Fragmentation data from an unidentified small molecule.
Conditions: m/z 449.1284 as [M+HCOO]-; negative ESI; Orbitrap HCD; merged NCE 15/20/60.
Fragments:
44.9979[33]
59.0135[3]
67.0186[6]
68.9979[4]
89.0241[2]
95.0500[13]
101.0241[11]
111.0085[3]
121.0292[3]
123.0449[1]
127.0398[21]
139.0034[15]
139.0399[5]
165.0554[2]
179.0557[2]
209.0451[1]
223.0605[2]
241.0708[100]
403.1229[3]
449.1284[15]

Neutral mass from [M+HCOO]-: 449.1284 - 44.9982 = 404.1302 Da.
With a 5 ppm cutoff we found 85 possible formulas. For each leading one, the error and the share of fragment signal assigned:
C18H25FO7S -0.8 ppm, 100%
C14H16N10O5 -0.8 ppm, 100%
C17H24O11 -4.1 ppm, 100%
Tied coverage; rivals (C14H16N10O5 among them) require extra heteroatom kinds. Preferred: C17H24O11, -4.1 ppm, RDBE 6.
Consistent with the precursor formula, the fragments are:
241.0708 C11H13O6-, loss of C7H12O7
139.0034 C6H3O4-, loss of C12H22O9
127.0398 C6H7O3-, loss of C12H18O10
95.0500 C6H7O-, loss of C12H18O12
44.9979 CHO2-, loss of C17H24O11
Putative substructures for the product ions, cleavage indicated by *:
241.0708 *OC1OC=C(C(=O)OC)C2(O)C(=O)CC(C)C12
Compound: Hastatoside. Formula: C17H24O11. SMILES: C1(C)CC(=O)C2(O)C(C(=O)OC)=COC(OC3OC(CO)C(O)C(O)C3O)C12.
What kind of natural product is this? Terpenoids / Monoterpenoids / Iridoids monoterpenoids
